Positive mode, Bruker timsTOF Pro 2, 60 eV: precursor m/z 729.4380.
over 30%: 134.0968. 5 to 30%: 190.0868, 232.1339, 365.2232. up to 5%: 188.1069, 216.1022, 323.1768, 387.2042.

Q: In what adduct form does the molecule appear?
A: [2M+H]+
Q: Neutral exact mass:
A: 364.2151
Q: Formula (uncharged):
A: C23H28N2O2
Q: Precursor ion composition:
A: C46H57N4O4+
Q: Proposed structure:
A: Cc1cccc(N2CC(C(=O)Nc3c(C)cccc3C(C)C)CC2=O)c1C
Q: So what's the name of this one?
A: 1-(2,3-dimethylphenyl)-N-[2-methyl-6-(propan-2-yl)phenyl]-5-oxopyrrolidine-3-carboxamide
